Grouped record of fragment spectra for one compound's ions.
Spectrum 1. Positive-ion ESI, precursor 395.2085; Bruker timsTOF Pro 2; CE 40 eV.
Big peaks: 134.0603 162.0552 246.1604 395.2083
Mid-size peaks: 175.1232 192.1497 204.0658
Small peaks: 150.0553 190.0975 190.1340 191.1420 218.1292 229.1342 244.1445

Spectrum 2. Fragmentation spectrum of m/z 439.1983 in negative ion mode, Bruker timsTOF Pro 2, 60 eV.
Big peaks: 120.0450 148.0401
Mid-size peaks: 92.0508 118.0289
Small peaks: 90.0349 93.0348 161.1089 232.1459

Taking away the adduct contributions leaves 394.2012 from 395.2085 as [M+H]+, 394.2001 from 439.1983 as [M+HCOO]-.
{"formula": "C22H26N4O3", "fragments": "from the [M+HCOO]- precursor, 148.0401 C8H6NO2-; 120.0450 C7H6NO-; 118.0289 C7H4NO-; 92.0508 C6H6N-", "smiles": "c1(N2CCCCC2)cc(CNC(=O)CCN2C(=O)COc3ccccc32)ccn1"}
